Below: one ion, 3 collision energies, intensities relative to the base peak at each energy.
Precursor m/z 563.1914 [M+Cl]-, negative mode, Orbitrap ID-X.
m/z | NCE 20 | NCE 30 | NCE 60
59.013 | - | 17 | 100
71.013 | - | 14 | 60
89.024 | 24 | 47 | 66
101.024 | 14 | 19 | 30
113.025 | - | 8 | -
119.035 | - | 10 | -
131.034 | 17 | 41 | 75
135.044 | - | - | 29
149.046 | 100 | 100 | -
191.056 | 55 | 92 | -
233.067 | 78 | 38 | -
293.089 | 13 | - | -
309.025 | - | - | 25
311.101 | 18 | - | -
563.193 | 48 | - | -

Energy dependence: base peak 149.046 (C5H9O5-) at low CE -> 59.013 (C2H3O2-) at high CE.
Q: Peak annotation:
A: 293.089 C11H17O9-, 233.067 C9H13O7-, 191.056 C7H11O6-, 149.046 C5H9O5-, 131.034 C5H7O4-, 101.024 C4H5O3-, 89.024 C3H5O3-, 71.013 C3H3O2-
Q: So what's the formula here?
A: C25H36O12
Q: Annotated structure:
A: C(O)C=CC#CC#CC=CCCC(CCO)OC1OC(CO)C(O)C(O)C1OC1OCC(O)C(O)C1O
Q: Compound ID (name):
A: Coreoside b
